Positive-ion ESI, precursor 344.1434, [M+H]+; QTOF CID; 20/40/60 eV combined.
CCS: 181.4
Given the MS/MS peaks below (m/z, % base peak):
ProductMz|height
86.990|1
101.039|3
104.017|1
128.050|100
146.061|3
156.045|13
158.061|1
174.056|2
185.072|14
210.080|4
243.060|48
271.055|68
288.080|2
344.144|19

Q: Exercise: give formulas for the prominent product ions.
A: 271.055 C14H11N2O2S+, 243.060 C13H11N2OS+, 128.050 C9H6N+
Q: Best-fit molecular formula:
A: C18H21N3O2S
Q: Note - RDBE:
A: 10
Q: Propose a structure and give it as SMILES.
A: C1(C(=O)NC(C)(C)C)CSCN1C(=O)c1nccc2ccccc12
